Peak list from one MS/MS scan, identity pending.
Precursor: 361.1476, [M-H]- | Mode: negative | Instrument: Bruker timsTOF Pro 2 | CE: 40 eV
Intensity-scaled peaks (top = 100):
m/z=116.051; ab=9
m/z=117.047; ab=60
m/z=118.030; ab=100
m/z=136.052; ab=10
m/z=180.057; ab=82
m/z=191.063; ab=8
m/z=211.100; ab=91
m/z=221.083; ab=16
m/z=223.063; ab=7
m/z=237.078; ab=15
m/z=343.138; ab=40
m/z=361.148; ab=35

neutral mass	362.1543
precursor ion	C21H18FN4O-
fragments	343.138 C21H16FN4-, 221.083 C13H9N4-, 180.057 C11H6N3-
neutral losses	H2O (water) to 343.138
formula	C21H19FN4O
rdbe	14
groups	amide; nitrile; benzene ring; pyrazole; aryl fluoride
smiles	Cc1nn(-c2ccc(C#N)cc2)c(NC(=O)CCc2cccc(F)c2)c1C
